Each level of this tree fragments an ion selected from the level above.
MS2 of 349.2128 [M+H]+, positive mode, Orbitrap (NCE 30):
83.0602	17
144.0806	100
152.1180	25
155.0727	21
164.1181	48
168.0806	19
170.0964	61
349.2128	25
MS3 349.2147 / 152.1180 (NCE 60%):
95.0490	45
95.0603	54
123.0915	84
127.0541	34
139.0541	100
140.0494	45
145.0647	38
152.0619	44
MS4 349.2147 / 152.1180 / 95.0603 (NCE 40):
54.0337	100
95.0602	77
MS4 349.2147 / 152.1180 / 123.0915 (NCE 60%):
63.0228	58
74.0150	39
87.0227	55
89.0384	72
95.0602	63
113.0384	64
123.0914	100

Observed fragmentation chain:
C20H25N6+, minus C12H11N3 gives C8H14N3+, minus C3H7N gives C5H7N2+
C20H25N6+, minus C12H11N3 gives C8H14N3+, minus CH3N gives C7H11N2+
What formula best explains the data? C20H24N6. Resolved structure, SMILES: Cn1ccnc1C1CCN(Cc2nnn(-c3ccccc3)c2C2CC2)C1.
